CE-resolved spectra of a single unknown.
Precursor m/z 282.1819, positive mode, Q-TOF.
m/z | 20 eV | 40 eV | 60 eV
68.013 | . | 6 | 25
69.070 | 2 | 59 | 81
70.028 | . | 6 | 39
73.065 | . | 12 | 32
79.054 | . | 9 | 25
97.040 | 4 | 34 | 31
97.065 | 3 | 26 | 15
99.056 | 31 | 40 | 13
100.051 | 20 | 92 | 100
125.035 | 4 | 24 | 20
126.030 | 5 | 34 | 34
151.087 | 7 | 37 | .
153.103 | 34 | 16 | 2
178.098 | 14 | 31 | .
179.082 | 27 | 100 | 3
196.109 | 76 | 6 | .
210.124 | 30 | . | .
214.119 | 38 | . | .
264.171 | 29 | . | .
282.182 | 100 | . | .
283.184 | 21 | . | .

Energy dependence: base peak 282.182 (C14H24N3O3+) at low CE -> 100.051 (C3H6N3O+) at high CE.
1. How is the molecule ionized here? [M+H]+
2. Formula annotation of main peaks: 264.171 C14H22N3O2+; 214.119 C9H16N3O3+; 210.124 C10H16N3O2+; 196.109 C9H14N3O2+; 179.082 C9H11N2O2+; 178.098 C9H12N3O+; 153.103 C8H13N2O+; 151.087 C8H11N2O+
3. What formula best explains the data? C14H23N3O3
4. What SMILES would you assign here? CC(C)C(O)Cc1nc(CC(=O)NC2CCCC2)no1
